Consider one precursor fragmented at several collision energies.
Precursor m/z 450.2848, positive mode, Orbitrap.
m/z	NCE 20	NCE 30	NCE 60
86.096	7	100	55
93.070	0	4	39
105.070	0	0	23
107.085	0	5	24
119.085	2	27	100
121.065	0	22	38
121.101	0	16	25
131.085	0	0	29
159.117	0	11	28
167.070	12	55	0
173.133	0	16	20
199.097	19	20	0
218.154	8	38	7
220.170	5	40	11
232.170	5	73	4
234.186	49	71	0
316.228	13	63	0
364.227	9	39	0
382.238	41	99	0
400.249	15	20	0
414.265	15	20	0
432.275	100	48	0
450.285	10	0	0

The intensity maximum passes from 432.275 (C25H38NO5+) at low energy to 119.085 (C9H11+) at high energy.
Adduct	[M+H]+
Fragments	432.275 C25H38NO5+; 414.265 C25H36NO4+; 400.249 C24H34NO4+; 382.238 C24H32NO3+; 364.227 C24H30NO2+; 316.228 C20H30NO2+; 234.186 C15H24NO+; 232.170 C15H22NO+
Formula	C25H39NO6
Np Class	Alkaloids > Pseudoalkaloids
Smiles	OC(CCC(C)=CC1C=C(C)C(C)C2C(CC(C)C)NC(=O)C12O)C(O)C=CC(=O)OC
Name	Amiaspochalasin I
